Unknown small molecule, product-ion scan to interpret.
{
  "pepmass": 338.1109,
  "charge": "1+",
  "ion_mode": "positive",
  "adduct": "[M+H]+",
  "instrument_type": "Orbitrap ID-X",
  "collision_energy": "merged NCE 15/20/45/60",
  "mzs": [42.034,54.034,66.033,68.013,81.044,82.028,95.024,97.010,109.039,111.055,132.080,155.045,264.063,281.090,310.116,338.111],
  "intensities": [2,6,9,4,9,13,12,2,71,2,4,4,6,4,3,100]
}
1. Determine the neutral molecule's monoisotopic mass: 337.1038
2. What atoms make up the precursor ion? C16H15F3N3O2+
3. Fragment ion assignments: 132.080 C9H10N+; 109.039 C5H5N2O+; 95.024 C4H3N2O+; 81.044 C4H5N2+; 54.034 C3H4N+
4. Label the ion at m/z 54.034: C3H4N+
5. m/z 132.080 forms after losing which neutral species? C7H5F3N2O2
6. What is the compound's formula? C16H14F3N3O2
7. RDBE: 10
8. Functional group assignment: amide; methoxy; benzene ring; pyrimidine; trifluoromethyl
9. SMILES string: COc1nccc(C(=O)N2CCC(C(F)(F)F)c3ccccc32)n1
